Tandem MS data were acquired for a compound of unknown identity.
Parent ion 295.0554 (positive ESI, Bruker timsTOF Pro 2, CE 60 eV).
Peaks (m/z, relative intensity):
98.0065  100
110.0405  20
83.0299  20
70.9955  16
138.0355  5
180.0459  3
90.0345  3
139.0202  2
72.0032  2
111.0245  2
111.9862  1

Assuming [M+H]+, subtracting the adduct gives 295.0554 - 1.0073 = 294.0481 Da for the neutral.
Accurate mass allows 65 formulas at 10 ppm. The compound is C13H11FN2O3S (+2.3 ppm, 9 rings plus double bonds).
Breaking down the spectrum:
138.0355 C7H5FNO+, loss of C6H7NO2S
110.0405 C6H5FN+, loss of C7H7NO3S
98.0065 C4H4NS+, loss of C9H8FNO3
Result: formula C13H11FN2O3S, SMILES CC(=O)Nc1ccc(F)c(C(=O)OCc2cncs2)c1
